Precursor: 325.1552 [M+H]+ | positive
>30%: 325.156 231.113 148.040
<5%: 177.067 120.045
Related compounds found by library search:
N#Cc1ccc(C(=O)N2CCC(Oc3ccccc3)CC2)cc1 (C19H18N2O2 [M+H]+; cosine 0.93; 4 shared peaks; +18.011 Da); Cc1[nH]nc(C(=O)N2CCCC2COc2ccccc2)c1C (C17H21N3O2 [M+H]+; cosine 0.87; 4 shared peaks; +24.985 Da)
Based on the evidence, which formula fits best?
C19H20N2O3
Note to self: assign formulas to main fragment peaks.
231.113 C13H15N2O2+, 148.040 C8H6NO2+
Structure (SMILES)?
NC(=O)c1cccc(C(=O)N2CCC(Oc3ccccc3)CC2)c1
Instrument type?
Bruker timsTOF Pro 2
Which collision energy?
20 eV
Collision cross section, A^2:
184.1
